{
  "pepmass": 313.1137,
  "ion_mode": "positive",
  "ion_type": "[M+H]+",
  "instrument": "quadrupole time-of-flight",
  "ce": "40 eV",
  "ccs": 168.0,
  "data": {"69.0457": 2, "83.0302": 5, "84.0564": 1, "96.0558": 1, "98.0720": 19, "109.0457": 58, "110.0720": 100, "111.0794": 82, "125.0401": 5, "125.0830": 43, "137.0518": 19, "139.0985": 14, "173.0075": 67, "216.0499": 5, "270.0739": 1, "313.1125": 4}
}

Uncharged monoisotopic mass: 312.1056. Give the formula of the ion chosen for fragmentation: C13H18FN4O2S+. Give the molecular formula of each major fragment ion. 173.0075 C7H6FO2S+, 109.0457 C7H6F+, 98.0720 C4H8N3+. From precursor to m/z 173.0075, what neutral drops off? C6H12N4. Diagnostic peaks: 109.0457 = fluorobenzyl. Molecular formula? C13H17FN4O2S. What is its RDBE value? 7. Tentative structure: Cc1ccc(F)c(S(=O)(=O)N(C)Cc2nnc(C)n2C)c1. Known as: N-[(4,5-dimethyl-4H-1,2,4-triazol-3-yl)methyl]-2-fluoro-N,5-dimethylbenzene-1-sulfonamide.
